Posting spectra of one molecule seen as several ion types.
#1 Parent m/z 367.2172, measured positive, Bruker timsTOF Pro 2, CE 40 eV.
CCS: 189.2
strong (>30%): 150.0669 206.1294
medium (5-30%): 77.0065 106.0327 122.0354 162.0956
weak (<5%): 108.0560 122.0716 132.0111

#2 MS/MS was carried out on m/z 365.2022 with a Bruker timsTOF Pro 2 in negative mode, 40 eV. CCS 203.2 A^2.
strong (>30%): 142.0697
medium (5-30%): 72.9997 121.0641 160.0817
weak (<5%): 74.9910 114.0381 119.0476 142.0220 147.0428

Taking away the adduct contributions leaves 366.2099 from 367.2172 as [M+H]+; 366.2095 from 365.2022 as [M-H]-.
formula	C18H30N4O2S
fragments	from the [M+H]+ precursor, 206.1294 C11H16N3O+, 162.0956 C7H16NOS+, 150.0669 C7H8N3O+, 106.0327 C3H8NOS+, 77.0065 C2H5OS+
smiles	CC(C)Cn1ncc(NC(=O)N2CCS(=O)C(C)(C)CC2)c1C1CC1
